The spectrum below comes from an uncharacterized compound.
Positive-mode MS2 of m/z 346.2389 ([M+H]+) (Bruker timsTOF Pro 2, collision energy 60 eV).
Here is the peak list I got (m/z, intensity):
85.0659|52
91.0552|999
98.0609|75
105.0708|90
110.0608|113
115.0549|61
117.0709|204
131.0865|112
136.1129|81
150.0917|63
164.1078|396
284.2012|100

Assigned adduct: [M+H]+. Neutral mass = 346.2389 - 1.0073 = 345.2316 Da.
Of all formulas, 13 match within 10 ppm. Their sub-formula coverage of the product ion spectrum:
C21H31NO3 +3.6 ppm, 100%
C19H28FN5 -3.6 ppm, 90%
C15H32N5O2P +6.6 ppm, 84%
C16H29F2N5O -6.9 ppm, 84%
In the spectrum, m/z 110.0608 is attributed to C6H8NO+ from C21H31NO3, which C19H28FN5 cannot reproduce.
Taking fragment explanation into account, C21H31NO3 ranks highest (+3.6 ppm; RDBE 7).
Key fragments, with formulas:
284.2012 C19H26NO+, loss of C2H6O2
164.1078 C10H14NO+, loss of C11H18O2
131.0865 C10H11+, loss of C11H21NO3
117.0709 C9H9+, loss of C12H23NO3
110.0608 C6H8NO+, loss of C15H24O2
105.0708 C8H9+, loss of C13H23NO3
91.0552 C7H7+, loss of C14H25NO3; benzyl/tropylium
ID: COC1(C(=O)N2CCCC(CCCc3ccccc3)C2)CCOCC1  FORMULA: C21H31NO3
